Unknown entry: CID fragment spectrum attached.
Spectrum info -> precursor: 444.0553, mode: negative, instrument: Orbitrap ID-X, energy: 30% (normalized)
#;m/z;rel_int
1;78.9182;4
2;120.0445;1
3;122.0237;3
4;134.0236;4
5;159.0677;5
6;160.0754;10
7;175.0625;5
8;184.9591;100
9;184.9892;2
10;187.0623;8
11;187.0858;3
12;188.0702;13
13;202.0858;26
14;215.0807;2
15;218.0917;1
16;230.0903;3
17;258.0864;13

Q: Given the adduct [M-H]-, what is the neutral mass? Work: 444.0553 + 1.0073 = 445.0626 Da.
Elemental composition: C20H20BrN3O4, -2.6 ppm, RDBE 12.
Annotated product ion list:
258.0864 C13H12N3O3-, loss of C7H7BrO
188.0702 C11H10NO2-, loss of C9H9BrN2O2
187.0858 C11H11N2O-, loss of C9H8BrNO3
187.0623 C11H9NO2-, loss of C9H10BrN2O2
175.0625 C10H9NO2-, loss of C10H10BrN2O2
160.0754 C10H10NO-, loss of C10H9BrN2O3
78.9182 Br-, loss of C20H19N3O4; bromide
Pretty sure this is Cc1cc(Br)ccc1OCC(=O)NNC(=O)c1ccc(NC(=O)C2CC2)cc1 - formula checks out as C20H20BrN3O4.
